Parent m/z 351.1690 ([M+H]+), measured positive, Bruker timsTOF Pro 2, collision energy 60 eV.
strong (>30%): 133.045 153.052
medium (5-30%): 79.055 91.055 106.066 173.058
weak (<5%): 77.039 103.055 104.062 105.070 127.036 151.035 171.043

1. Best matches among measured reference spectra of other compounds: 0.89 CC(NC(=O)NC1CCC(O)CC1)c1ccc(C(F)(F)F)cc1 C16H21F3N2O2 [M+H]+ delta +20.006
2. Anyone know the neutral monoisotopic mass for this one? 350.1606
3. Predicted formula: C19H21F3N2O
4. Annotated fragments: 173.058 C9H8F3+, 133.045 C9H6F+, 127.036 C7H5F2+, 106.066 C7H8N+, 91.055 C7H7+, 79.055 C6H7+
5. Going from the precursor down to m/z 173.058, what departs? C10H14N2O
6. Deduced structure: CC(NC(=O)C(C)C(N)c1ccccc1)c1cccc(C(F)(F)F)c1
